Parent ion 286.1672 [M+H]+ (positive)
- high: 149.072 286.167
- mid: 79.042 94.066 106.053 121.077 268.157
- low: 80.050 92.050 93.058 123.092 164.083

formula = C15H19N5O
fragments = 268.157 C15H18N5+, 164.083 C8H10N3O+, 149.072 C8H9N2O+, 123.092 C7H11N2+, 121.077 C7H9N2+, 106.053 C6H6N2+, 79.042 C5H5N+
rdbe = 9
smiles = c1cc(N(C)C)cc(NC(=O)c2ccc(N(C)C)nc2)n1
name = 6-(dimethylamino)-N-[4-(dimethylamino)pyridin-2-yl]pyridine-3-carboxamide
instrument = Bruker timsTOF Pro 2
collision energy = stepped 20/40/60 eV
ccs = 171.0
